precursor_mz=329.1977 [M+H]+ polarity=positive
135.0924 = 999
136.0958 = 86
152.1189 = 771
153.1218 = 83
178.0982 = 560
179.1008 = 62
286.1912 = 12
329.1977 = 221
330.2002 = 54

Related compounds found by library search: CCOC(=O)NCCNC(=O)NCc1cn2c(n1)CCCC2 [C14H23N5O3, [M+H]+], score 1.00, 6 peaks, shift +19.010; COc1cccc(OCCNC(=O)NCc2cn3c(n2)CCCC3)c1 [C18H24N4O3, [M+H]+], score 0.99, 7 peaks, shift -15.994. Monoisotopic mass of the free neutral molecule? 328.1899. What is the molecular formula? C18H24N4O2. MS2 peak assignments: 178.0982 C9H12N3O+, 152.1189 C8H14N3+, 135.0924 C8H11N2+. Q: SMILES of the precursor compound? CCOc1ccccc1CNC(=O)NCc1cn2c(n1)CCCC2. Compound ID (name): 1-[(2-ethoxyphenyl)methyl]-3-({5H,6H,7H,8H-imidazo[1,2-a]pyridin-2-yl}methyl)urea. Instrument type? Bruker timsTOF Pro 2. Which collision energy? 20 eV. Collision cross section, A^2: 184.0.
